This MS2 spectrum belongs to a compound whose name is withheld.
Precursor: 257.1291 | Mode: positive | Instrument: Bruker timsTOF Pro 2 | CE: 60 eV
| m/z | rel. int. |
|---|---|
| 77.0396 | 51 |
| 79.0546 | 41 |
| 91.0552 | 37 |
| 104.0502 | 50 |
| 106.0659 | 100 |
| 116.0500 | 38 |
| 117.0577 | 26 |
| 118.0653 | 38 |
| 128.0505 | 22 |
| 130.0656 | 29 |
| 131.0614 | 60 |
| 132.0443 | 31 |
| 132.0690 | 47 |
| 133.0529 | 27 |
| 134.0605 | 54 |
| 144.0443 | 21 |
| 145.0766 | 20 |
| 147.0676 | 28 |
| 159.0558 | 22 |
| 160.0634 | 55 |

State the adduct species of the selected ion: [M+H]+. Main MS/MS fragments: 160.0634 C9H8N2O+, 132.0690 C8H8N2+, 131.0614 C8H7N2+, 118.0653 C8H8N+, 77.0396 C6H5+. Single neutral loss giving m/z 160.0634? C6H9O. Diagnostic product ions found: 77.0396 = phenyl. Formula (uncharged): C15H16N2O2. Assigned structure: CC1CC1C(=O)Nc1cccc2c(=O)n(C)ccc12.
